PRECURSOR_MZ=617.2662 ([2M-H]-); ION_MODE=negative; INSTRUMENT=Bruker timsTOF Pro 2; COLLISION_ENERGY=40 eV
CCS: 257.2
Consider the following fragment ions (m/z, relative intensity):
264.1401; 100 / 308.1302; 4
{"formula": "C19H19NO3", "smiles": "CC(C(=O)O)c1cccc(NC(=O)c2ccc3c(c2)CCC3)c1"}
